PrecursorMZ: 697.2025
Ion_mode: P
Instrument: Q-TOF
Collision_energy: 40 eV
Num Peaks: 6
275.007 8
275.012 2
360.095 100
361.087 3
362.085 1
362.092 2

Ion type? [2M+Na]+
Chemical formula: C16H17F2N3OS
